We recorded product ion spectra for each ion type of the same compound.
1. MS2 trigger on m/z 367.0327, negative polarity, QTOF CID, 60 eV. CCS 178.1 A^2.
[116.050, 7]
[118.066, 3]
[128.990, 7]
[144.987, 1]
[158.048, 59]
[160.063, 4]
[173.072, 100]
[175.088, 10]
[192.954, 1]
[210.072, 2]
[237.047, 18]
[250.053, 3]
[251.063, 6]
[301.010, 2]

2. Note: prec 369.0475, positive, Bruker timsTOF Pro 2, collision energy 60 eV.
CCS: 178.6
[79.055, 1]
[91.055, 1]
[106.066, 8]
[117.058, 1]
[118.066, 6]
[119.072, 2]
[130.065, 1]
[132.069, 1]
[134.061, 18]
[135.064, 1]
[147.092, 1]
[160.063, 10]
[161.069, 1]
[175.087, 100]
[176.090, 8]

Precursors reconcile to 368.0400 from 367.0327 as [M-H]-, 368.0402 from 369.0475 as [M+H]+.
Question: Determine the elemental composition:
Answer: C16H14ClFN2O3S
Question: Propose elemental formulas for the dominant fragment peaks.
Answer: from the [M-H]- precursor, 175.088 C10H11N2O-, 173.072 C10H9N2O-, 160.063 C9H8N2O-, 158.048 C9H6N2O-, 116.050 C8H6N-
Question: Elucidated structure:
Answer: CN1CCc2c(NS(=O)(=O)c3cc(F)ccc3Cl)cccc2C1=O
